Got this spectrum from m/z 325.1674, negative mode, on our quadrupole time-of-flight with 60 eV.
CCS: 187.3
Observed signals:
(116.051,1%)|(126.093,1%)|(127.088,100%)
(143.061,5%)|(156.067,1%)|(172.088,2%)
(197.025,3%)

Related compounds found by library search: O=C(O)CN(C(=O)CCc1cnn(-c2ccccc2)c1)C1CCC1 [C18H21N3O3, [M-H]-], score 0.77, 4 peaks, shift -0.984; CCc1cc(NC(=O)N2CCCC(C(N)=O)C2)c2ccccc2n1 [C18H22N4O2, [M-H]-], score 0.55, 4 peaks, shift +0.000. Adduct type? [M-H]-. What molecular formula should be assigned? C18H22N4O2. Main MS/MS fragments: 143.061 C9H7N2-; 127.088 C6H11N2O-. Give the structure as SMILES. CC(=O)N1CCCC(C(=O)NCc2ncc(-c3ccccc3)[nH]2)C1. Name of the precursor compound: 1-acetyl-N-[(5-phenyl-1H-imidazol-2-yl)methyl]piperidine-3-carboxamide.
